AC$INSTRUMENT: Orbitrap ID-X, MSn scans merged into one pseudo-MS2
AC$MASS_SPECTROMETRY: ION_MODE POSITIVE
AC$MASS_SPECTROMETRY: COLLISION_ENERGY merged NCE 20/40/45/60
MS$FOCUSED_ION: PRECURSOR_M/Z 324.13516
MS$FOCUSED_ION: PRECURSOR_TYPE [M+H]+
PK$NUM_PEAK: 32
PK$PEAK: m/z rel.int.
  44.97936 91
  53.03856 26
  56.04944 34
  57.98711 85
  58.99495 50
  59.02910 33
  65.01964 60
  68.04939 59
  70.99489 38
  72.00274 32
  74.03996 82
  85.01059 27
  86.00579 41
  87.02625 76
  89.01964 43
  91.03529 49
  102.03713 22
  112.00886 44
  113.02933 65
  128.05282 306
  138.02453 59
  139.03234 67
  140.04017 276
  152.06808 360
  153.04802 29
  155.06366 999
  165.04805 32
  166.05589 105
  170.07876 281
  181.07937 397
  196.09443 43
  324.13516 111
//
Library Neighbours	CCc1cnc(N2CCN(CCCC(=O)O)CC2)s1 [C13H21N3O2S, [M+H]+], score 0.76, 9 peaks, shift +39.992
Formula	C13H20F3N3OS
Precursor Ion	C13H21F3N3OS+
Fragments	181.07937 C9H13N2S+; 170.07876 C6H11F3NO+; 166.05589 C8H10N2S+; 155.06366 C7H11N2S+; 152.06808 C6H9F3N+; 140.04017 C6H8N2S+; 139.03234 C6H7N2S+; 113.02933 C5H7NS+
Smiles	CCc1cnc(N2CCN(CC(C)(O)C(F)(F)F)CC2)s1
